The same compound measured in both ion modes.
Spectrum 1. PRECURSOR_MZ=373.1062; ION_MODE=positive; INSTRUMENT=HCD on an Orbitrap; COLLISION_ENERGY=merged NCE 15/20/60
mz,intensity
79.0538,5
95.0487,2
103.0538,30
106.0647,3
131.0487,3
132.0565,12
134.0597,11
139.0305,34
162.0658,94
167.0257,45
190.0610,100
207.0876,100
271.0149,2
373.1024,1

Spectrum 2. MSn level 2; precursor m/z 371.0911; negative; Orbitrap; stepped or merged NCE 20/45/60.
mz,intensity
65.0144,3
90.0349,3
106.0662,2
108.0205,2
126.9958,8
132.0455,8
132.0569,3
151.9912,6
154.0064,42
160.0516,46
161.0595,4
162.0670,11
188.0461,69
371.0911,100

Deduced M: 372.0989 from 373.1062 as [M+H]+; 372.0984 from 371.0911 as [M-H]-.
Which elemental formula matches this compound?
C18H17ClN4O3
Which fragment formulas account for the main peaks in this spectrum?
from the [M-H]- precursor, 188.0461 C9H6N3O2-, 162.0670 C8H8N3O-, 160.0516 C8H6N3O-, 154.0064 C7H5ClNO-, 132.0455 C8H6NO-
Candidate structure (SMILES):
Cc1nc2cc[nH]n2c(=O)c1CC(=O)NC1CCOc2c(Cl)cccc21
